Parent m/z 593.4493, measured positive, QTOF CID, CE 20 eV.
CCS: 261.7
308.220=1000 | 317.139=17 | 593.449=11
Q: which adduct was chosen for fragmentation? [2M+Na]+. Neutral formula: C16H31NO3. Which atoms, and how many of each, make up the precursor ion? C32H62N2NaO6+. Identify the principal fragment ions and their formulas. 308.220 C16H31NNaO3+.
